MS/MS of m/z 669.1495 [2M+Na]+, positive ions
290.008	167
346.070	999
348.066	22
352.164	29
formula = C13H16F3NO3S
fragments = 346.070 C13H16F3NNaO3S+
instrument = Bruker timsTOF Pro 2
collision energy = 40 eV
ccs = 289.5
